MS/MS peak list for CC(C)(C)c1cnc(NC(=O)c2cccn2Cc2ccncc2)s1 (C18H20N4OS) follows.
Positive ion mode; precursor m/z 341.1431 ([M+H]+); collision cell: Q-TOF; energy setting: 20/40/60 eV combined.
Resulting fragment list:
341.1439 63
185.0722 100
184.0641 15
183.0597 14
159.0926 5
158.0609 2
157.0778 12
156.0689 7
130.0659 7
92.0500 17
Collision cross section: 187.6
